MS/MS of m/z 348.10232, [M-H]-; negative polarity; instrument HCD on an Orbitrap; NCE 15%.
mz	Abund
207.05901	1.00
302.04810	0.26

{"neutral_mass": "349.1096", "formula": "C16H19N3O4S", "fragments": "302.04810 C15H12NO4S-, 207.05901 C10H11N2OS-", "rdbe": "9"}
